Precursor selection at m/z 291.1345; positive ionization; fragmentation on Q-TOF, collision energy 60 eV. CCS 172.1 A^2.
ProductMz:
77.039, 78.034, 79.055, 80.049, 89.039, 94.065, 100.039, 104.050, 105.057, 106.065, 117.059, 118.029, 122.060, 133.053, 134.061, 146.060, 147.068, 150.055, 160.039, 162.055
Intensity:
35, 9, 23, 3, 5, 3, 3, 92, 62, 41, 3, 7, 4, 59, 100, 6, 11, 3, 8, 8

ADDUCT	[M+H]+
FORMULA	C15H18N2O4
SMILES	Cc1ccc2oc(C(=O)N3CC(OC)CC3CO)cc2n1
